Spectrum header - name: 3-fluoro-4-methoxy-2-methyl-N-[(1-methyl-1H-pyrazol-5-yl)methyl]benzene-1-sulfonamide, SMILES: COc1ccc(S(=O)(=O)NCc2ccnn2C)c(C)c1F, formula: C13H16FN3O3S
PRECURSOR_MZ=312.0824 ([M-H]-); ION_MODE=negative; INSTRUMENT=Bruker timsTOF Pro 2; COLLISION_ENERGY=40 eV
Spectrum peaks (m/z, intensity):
124.0325	100
140.0279	54
232.0877	30
139.0556	25
119.0492	11	C8H7O-
203.0168	11
104.0270	8
187.9939	7
118.0293	6
64.9692	6	HO2S-
172.0189	6	C5H6N3O2S-
81.0444	3	C4H5N2-
172.0002	2
CCS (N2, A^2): 180.5
